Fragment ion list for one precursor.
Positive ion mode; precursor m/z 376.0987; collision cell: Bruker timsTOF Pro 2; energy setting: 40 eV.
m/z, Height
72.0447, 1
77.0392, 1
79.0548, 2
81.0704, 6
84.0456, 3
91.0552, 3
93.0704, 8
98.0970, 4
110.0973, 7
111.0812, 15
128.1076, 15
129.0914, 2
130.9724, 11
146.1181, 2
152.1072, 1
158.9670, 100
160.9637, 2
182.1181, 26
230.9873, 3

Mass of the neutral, [M+H]+ basis: 376.0987 - 1.0073 = 375.0914 Da
Taking C16H22ClNO5S from the 126 candidates at 10 ppm (+1.9 ppm error, RDBE 6).
Formulas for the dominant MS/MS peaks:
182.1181 C10H16NO2+, loss of C6H7ClO3S
158.9670 C6H4ClOS+, loss of C10H19NO4
130.9724 C5H4ClS+, loss of C11H19NO5
128.1076 C7H14NO+, loss of C9H9ClO4S
111.0812 C7H11O+, loss of C9H12ClNO4S
110.0973 C7H12N+, loss of C9H11ClO5S
98.0970 C6H12N+, loss of C10H11ClO5S
93.0704 C7H9+, loss of C9H14ClNO5S
81.0704 C6H9+, loss of C10H14ClNO5S
Our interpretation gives 3-(3-chlorobenzenesulfonyl)-N-{[4-(hydroxymethyl)oxan-4-yl]methyl}propanamide (C16H22ClNO5S): O=C(CCS(=O)(=O)c1cccc(Cl)c1)NCC1(CO)CCOCC1
